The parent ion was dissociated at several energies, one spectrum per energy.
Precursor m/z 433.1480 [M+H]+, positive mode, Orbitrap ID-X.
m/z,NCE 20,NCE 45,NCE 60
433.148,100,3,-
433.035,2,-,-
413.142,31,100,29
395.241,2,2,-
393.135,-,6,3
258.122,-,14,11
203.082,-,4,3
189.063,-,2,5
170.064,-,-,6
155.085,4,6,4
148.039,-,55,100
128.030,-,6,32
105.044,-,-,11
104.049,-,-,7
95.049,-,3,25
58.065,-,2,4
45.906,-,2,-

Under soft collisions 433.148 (C21H20F3N4O3+) leads; under hard collisions 148.039 (C8H6NO2+) leads.
Question: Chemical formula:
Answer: C21H19F3N4O3
Question: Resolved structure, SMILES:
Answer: C1C2CN(c3ccc(C(F)(F)F)cn3)CC2CN1C(=O)Cn1c(=O)oc2ccccc21
